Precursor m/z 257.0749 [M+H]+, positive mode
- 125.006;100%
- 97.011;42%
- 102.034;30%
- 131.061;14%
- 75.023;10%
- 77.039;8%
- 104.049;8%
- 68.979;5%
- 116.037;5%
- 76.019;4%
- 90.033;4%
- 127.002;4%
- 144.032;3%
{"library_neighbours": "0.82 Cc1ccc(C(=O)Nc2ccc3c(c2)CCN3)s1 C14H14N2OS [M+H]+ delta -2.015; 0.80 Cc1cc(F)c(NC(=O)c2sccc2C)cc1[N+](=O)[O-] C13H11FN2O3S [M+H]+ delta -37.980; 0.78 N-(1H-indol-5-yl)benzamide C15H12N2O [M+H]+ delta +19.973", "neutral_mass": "256.0670", "formula": "C14H12N2OS", "fragments": "131.061 C8H7N2+, 125.006 C6H5OS+, 116.037 C7H4N2+, 104.049 C7H6N+, 102.034 C7H4N+, 97.011 C5H5S+, 77.039 C6H5+, 75.023 C6H3+", "rdbe": "10", "smiles": "Cc1ccc(C(=O)N(C)c2cccc(C#N)c2)s1", "instrument": "Bruker timsTOF Pro 2", "collision_energy": "60 eV", "ccs": "157.7"}
